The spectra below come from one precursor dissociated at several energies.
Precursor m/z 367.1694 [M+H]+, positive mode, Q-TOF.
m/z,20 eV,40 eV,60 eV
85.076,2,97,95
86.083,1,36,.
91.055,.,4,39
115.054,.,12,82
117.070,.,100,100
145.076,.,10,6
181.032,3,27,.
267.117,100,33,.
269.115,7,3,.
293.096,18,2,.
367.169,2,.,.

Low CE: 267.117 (C13H19N2O2S+) most intense. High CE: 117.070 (C9H9+) most intense.
1. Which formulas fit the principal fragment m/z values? 293.096 C14H17N2O3S+, 267.117 C13H19N2O2S+, 181.032 C9H9O2S+, 117.070 C9H9+, 115.054 C9H7+, 91.055 C7H7+, 86.083 C4H10N2+, 85.076 C4H9N2+
2. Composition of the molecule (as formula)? C18H26N2O4S
3. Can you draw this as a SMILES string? CC(C)COC(=O)N1CCN(S(=O)(=O)c2ccc3c(c2)CCC3)CC1
